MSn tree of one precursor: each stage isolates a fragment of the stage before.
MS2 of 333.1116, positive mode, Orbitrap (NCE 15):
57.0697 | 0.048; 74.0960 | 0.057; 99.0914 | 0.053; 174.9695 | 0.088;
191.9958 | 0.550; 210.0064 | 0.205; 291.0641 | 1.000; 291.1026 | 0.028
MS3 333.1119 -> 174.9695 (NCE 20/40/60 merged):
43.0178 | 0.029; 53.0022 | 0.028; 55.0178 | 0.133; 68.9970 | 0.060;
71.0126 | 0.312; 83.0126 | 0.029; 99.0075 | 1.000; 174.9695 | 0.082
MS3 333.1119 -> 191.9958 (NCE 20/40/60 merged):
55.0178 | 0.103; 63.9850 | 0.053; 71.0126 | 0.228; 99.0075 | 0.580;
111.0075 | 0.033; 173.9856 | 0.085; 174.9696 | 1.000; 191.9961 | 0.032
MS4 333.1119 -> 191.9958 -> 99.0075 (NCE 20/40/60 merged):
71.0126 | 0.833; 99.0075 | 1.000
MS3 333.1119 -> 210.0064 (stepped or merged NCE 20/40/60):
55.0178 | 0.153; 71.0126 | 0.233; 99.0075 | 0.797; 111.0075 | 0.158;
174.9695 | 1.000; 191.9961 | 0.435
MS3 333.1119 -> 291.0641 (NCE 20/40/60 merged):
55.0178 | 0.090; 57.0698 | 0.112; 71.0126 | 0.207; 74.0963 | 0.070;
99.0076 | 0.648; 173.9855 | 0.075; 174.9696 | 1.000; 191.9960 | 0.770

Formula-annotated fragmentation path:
C13H21N2O6S+ -(C8H18N2O)-> C5H3O5S+
C13H21N2O6S+ -(C8H15NO)-> C5H6NO5S+
C13H21N2O6S+ -(C3H6)-> C10H15N2O6S+
{"adduct": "[M+H]+", "formula": "C13H20N2O6S", "smiles": "CCCCNC(=O)NS(=O)(=O)c1ccc(C(=O)OC(C)C)o1"}
